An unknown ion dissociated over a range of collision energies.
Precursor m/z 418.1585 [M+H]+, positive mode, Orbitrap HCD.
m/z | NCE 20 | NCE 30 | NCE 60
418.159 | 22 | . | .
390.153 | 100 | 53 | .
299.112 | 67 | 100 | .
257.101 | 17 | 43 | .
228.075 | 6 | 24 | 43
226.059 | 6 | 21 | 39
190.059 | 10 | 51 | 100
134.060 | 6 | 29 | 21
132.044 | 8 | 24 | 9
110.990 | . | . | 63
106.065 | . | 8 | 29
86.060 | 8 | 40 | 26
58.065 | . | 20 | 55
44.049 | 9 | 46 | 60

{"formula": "C19H18F3N7O", "smiles": "O=C(Cn1nnc2ccccc21)N1CC2CN(c3nccc(C(F)(F)F)n3)CC2C1"}
